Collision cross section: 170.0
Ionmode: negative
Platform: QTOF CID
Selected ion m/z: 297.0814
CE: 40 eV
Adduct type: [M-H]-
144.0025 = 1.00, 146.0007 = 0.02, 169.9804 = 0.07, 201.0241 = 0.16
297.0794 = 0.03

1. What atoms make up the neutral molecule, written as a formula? C14H16ClFN2O2
2. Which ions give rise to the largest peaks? 201.0241 C8H7ClFN2O-, 144.0025 C6H4ClFN-
3. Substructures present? amide, lactam, benzene ring, aryl fluoride, aryl chloride
4. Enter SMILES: O=C1CCCCCN1CC(=O)Nc1ccc(F)c(Cl)c1
